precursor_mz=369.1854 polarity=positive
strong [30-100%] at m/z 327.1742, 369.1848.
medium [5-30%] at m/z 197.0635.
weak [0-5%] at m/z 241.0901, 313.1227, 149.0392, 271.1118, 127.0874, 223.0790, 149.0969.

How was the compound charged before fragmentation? [M+H]+
Neutral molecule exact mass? 368.1770
Molecular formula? C18H28N2O4S
Assign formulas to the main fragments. 327.1742 C16H27N2O3S+, 313.1227 C14H21N2O4S+, 241.0901 C12H17O3S+, 197.0635 C10H13O2S+
Which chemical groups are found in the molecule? amide; sulfonamide; benzene ring; piperazine
Identify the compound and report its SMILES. CCOc1ccc(C(C)(C)C)cc1S(=O)(=O)N1CCN(C(C)=O)CC1
Which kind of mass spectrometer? Bruker timsTOF Pro 2
CE: 20 eV
Collision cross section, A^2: 191.8
